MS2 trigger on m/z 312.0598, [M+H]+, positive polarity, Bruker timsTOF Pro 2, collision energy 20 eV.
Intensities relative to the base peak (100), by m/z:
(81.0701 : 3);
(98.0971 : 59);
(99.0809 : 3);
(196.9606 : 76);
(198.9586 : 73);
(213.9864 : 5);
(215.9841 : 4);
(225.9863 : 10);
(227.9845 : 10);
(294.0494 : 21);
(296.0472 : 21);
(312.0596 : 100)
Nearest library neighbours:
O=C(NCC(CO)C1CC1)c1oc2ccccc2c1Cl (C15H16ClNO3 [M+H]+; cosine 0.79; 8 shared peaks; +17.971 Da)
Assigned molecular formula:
C14H18BrNO2
Write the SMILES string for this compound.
c1c(C)cc(C(=O)N2CCCC2(C)CO)cc1Br
